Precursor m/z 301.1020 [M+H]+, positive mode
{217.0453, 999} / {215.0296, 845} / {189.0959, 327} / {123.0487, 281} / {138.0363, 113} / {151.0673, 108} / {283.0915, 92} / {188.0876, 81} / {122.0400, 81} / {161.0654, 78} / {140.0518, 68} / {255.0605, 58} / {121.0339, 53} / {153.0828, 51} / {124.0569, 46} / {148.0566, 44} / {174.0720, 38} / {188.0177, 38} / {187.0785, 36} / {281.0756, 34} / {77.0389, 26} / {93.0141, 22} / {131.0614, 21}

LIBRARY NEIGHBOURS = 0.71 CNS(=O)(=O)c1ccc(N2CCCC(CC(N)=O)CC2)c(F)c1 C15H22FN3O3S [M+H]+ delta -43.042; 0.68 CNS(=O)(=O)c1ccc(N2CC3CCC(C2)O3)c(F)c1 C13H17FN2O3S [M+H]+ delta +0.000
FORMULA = C13H17FN2O3S
DIAGNOSTIC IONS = 77.0389 = phenyl
GROUPS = alcohol, aniline nitrogen, sulfonamide, benzene ring, pyrrolidine, aryl fluoride
SMILES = CNS(=O)(=O)c1ccc(N2CC(O)C3(CC3)C2)c(F)c1
INSTRUMENT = Bruker timsTOF Pro 2
COLLISION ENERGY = 40 eV
CCS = 170.7
